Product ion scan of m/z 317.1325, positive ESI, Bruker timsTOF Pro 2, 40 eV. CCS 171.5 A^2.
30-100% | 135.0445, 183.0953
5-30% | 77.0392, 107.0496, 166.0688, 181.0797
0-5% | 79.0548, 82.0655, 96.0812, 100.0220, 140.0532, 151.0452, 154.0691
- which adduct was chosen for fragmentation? [M+H]+
- Predicted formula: C17H20N2O2S
- Substructures: amide, phenol, benzene ring, piperidine, thiazole
- What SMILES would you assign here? Cc1ccc(C(=O)N2CCC(c3ncc(C)s3)CC2)c(O)c1
